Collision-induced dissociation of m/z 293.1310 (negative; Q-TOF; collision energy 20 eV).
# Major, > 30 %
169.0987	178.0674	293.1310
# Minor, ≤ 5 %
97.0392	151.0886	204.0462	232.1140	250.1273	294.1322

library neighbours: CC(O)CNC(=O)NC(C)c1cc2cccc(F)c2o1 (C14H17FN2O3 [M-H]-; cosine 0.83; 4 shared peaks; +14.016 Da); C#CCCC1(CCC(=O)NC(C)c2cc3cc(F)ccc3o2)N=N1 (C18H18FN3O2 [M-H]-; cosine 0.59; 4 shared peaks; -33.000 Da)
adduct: [M-H]-
formula: C15H19FN2O3
smiles: CCC(CO)NC(=O)NC(C)c1cc2cccc(F)c2o1
